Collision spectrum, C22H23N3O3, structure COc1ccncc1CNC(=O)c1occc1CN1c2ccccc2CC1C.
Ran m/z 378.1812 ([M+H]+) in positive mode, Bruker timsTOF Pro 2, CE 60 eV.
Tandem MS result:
m=65.039 i=11 (C5H5+) | m=92.050 i=66 (C6H6N+) | m=94.065 i=17 (C6H8N+) | m=109.029 i=8 (C6H5O2+) | m=117.058 i=10 (C8H7N+) | m=118.065 i=75 (C8H8N+) | m=122.060 i=100 (C7H8NO+) | m=132.081 i=13 (C9H10N+) | m=160.076 i=8 | m=196.076 i=7 (C13H10NO+) | m=216.065 i=8 (C12H10NO3+) | m=224.071 i=9 (C14H10NO2+)
